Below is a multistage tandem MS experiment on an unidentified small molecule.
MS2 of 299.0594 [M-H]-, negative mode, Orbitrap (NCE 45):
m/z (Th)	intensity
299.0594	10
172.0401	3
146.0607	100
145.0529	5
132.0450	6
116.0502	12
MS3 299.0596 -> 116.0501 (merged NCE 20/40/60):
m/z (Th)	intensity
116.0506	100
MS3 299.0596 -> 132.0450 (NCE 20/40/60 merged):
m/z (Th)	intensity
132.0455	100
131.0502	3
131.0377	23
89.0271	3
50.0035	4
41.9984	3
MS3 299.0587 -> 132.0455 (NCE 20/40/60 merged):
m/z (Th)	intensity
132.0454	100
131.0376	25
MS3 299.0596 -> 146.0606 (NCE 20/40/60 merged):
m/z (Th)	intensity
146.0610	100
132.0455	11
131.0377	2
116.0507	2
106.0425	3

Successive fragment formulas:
C16H12ClN2O2- -(C8H6ClNO2)-> C8H6N-
C16H12ClN2O2- -(C8H6ClNO)-> C8H6NO-
C16H12ClN2O2- -(C8H6ClNO)-> C8H6NO-
C16H12ClN2O2- -(C7H4ClNO)-> C9H8NO-
Best-fit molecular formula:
C16H13ClN2O2
Give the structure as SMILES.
Cc1cccc2c(CC(=O)Nc3ccc(Cl)cc3)noc12
Compound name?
N-(4-chlorophenyl)-2-(7-methyl-1,2-benzisoxazol-3-yl)acetamide
